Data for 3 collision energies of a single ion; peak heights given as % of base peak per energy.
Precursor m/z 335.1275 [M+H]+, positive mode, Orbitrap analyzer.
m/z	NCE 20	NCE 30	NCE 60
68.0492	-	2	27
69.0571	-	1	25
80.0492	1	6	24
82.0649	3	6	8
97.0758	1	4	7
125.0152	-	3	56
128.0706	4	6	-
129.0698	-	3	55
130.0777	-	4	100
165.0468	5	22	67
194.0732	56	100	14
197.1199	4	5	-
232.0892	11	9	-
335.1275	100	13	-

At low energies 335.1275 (C16H20ClN4O2+) dominates the spectrum; 130.0777 (C10H10+) does so at high energies.
{"fragments": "194.0732 C11H13ClN+; 165.0468 C10H10Cl+; 130.0777 C10H10+; 129.0698 C10H9+; 125.0152 C7H6Cl+; 80.0492 C5H6N+; 69.0571 C4H7N+; 68.0492 C4H6N+", "formula": "C16H19ClN4O2", "smiles": "C1CC(c2cccc(Cl)c2)N(CCc2cn(CC(=O)O)nn2)C1"}
